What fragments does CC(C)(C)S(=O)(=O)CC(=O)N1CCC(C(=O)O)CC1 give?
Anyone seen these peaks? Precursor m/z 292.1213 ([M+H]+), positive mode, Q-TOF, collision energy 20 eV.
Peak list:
strong (>30%): 236.0594 172.0975 154.0869
medium (5-30%): 218.0488 156.0663 130.0868
weak (<5%): 292.1219 171.0894 128.0716 112.0760
Collision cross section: 164.9
